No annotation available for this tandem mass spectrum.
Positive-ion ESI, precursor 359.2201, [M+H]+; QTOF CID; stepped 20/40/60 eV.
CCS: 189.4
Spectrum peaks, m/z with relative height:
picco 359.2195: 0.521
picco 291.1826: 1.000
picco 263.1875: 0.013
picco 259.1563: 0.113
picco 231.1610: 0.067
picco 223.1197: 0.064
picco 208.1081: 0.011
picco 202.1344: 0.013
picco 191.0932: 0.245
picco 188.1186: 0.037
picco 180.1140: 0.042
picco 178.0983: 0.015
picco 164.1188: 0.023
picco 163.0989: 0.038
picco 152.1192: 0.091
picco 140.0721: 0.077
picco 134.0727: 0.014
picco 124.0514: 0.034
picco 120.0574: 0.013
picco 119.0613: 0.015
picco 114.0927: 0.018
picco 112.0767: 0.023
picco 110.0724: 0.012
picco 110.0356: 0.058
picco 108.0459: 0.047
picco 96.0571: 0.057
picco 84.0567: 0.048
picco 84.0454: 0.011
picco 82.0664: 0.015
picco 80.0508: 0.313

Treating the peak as [M+H]+ leaves a neutral of 359.2201 - 1.0073 = 358.2128 Da.
Only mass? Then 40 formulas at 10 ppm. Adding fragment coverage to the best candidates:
C18H26N6O2 +3.1 ppm, 100%
C13H27ClN10 +5.5 ppm, 90%
C17H30N2O6 +6.8 ppm, 97%
C18H26N6O2 accounts for the largest share of fragment intensity and is selected (+3.1 ppm, RDBE 9).
So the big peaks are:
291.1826 C15H23N4O2+, loss of C3H4N2
259.1563 C14H19N4O+, loss of C4H8N2O
231.1610 C13H19N4+, loss of C5H8N2O2
223.1197 C10H15N4O2+, loss of C8H12N2
191.0932 C9H11N4O+, loss of C9H16N2O
152.1192 C8H14N3+, loss of C10H13N3O2
140.0721 C7H10NO2+, loss of C11H17N5
110.0356 C4H4N3O+, loss of C14H23N3O
80.0508 C5H6N+, loss of C13H21N5O2
Interpreted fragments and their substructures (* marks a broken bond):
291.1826 *C1CC(OC)CN1CC(=O)Nc1ccnn1C1CCCC1
259.1563 *C1CC(*)N(CC(=O)Nc2ccnn2C2CCCC2)C1
223.1197 *NC(=O)CN1CC(OC)CC1c1ncc[nH]1
191.0932 *NC(=O)CN1CC(*)CC1c1ncc[nH]1
Output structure c1(NC(=O)CN2CC(OC)CC2c2ncc[nH]2)ccnn1C1CCCC1, formula C18H26N6O2.
